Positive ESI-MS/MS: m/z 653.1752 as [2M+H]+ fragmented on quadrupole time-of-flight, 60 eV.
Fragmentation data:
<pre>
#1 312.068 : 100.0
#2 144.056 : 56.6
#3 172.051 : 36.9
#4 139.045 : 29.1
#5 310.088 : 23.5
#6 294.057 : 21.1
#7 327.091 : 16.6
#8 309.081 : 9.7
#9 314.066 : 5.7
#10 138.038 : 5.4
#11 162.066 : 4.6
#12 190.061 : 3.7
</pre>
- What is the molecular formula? C16H14N4O2S
- Report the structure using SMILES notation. CS(=O)c1ccc(NC(=O)c2cc(-n3cccn3)ccn2)cc1
